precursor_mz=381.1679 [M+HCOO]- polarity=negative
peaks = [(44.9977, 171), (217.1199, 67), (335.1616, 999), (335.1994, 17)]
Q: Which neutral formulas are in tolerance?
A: C10H21F5N6O (0.0 ppm), C18H20N6O (-0.5 ppm), C15H29O6P (-1.4 ppm), C16H29ClO5 (-1.9 ppm), C17H24N2O5 (+3.5 ppm); 20 CHNOPSFCl formulas within 5 ppm
Q: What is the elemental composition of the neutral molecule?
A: C18H20N6O
Q: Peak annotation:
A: 335.1616 C18H19N6O-, 217.1199 C10H13N6-
Q: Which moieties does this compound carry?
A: amide; benzene ring; pyrazole; pyrimidine
Q: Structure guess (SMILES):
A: C(=O)(Cc1ccccc1)NCCNc1cc(-n2cccn2)nc(C)n1
Q: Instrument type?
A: Orbitrap ID-X
Q: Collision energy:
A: NCE 15
